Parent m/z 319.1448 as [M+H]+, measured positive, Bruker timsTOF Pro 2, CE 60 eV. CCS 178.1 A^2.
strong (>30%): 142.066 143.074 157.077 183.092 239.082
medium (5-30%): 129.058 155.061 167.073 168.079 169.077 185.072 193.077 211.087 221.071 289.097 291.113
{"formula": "C20H18N2O2", "smiles": "O=C1C2C3C=CC(CC3)C2C(=O)N1Cc1ccc2ncccc2c1"}
